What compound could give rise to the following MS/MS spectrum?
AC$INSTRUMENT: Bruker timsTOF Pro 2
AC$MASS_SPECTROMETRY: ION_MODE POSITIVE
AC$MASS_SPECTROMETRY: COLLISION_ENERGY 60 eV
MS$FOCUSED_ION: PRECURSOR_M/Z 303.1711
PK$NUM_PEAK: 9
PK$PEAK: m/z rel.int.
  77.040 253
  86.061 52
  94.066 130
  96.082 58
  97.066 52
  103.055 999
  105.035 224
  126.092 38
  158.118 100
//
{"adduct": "[M+H]+", "neutral_mass": "302.1630", "formula": "C17H22N2O3", "groups": "methoxy; tertiary amine; benzene ring; pyrrolidine", "smiles": "COCC1CC(OC)CN1Cc1ncc(-c2ccccc2)o1"}
